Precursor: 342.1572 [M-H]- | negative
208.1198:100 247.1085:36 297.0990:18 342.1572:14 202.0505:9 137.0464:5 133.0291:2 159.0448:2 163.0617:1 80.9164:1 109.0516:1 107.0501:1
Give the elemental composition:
C17H21N5O3
Which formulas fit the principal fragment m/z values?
297.0990 C15H13N4O3-; 247.1085 C13H15N2O3-; 208.1198 C9H14N5O-; 202.0505 C11H8NO3-; 137.0464 C5H5N4O-
Any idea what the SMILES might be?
Cc1nnc2n1CC(C(=O)N(C)C)N(C(=O)Cc1cccc(O)c1)C2
MS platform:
Orbitrap ID-X
Collision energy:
NCE 20
